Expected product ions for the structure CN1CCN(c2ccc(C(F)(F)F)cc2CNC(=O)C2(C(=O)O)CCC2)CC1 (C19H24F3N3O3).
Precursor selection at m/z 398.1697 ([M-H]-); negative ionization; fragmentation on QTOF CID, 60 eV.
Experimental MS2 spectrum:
145.027 100 C7H4F3-
206.043 59
186.035 30
154.048 23 C8H6F2N-
226.049 19 C11H7F3NO-
98.062 17 C5H8NO-
174.054 15 C8H7F3N-
180.063 12 C10H8F2N-
194.061 11
167.055 8 C9H7F2N-
124.077 5 C7H10NO-
186.052 5 C9H7F3N-
158.041 5
226.056 4
234.069 3
160.036 3 C7H5F3N-
